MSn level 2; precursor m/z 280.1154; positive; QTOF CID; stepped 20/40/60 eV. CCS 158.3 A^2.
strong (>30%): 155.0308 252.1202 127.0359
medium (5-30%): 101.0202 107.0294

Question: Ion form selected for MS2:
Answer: [M+H-NH3]+
Question: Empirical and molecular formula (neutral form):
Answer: C15H18F2N2O2
Question: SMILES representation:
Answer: Cc1cc(C(=O)N(C)C2(C(N)=O)CCCC2)c(F)cc1F
Question: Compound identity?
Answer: N-(1-carbamoylcyclopentyl)-2,4-difluoro-N,5-dimethylbenzamide
